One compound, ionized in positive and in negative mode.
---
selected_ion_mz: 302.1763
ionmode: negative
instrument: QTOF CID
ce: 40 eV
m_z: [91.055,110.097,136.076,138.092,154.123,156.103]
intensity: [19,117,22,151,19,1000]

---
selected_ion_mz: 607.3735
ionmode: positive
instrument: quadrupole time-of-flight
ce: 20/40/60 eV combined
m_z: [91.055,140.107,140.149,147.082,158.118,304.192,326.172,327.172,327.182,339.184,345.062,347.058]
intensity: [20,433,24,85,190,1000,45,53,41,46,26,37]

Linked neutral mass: 303.1836 from 302.1763 as [M-H]-; 303.1831 from 607.3735 as [2M+H]+
Formula: C18H25NO3
Fragments: from the [M-H]- precursor, 156.103 C8H14NO2-, 138.092 C8H12NO-, 110.097 C7H12N-
Smiles: O=C(O)CCC1CCCCN1C(=O)CCCc1ccccc1
